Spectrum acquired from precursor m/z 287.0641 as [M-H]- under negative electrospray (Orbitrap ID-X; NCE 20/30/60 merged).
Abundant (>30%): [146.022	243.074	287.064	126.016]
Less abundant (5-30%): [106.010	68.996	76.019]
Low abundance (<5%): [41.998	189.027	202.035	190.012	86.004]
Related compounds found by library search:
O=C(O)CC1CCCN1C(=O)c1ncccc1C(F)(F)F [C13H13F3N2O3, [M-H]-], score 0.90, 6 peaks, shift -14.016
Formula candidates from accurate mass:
C17H14ClFO (-1.2 ppm), C12H11F3N2O3 (-2.8 ppm), C7H17FN4O3S2 (-4.3 ppm); 25 CHNOPSFCl formulas within 5 ppm
Which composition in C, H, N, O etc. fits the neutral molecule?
C12H11F3N2O3
Determine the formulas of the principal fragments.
243.074 C11H10F3N2O-, 146.022 C6H3F3N-, 126.016 C6H2F2N-, 106.010 C6HFN-, 76.019 C5H2N-, 68.996 CF3-, 41.998 CNO-
What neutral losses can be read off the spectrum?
CO2 (carbon dioxide) to 243.074
Report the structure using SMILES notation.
O=C(O)C1CCN(C(=O)c2ccc(C(F)(F)F)cn2)C1
